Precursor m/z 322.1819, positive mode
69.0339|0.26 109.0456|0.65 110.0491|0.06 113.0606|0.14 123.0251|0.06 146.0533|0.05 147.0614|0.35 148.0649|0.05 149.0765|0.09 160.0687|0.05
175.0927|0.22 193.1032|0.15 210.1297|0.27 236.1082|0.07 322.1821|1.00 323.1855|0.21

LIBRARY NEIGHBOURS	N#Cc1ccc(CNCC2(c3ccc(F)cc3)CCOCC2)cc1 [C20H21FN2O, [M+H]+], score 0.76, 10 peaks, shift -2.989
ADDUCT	[M+H]+
FORMULA	C18H24FNO3
RDBE	7
SMILES	O1CCC(C(=O)NCC2(c3ccc(F)cc3)CCOCC2)C1C
INSTRUMENT	Bruker timsTOF Pro 2
COLLISION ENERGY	stepped 20/40/60 eV
CCS	175.4
